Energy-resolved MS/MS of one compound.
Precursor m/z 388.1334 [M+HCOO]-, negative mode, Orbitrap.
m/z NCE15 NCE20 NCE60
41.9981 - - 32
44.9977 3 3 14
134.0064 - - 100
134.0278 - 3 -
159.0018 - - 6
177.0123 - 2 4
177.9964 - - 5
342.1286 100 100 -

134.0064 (C7H4NS-) becomes the base peak at high energy, while 342.1286 (C18H20N3O2S-) holds that role at low energy.
FRAGMENTS: 342.1286 C18H20N3O2S-; 134.0064 C7H4NS-; 41.9981 CNO-
FORMULA: C18H21N3O2S
SMILES: O=C(NC1CC(=O)N(C2CCCCC2)C1)c1cnc2ccsc2c1
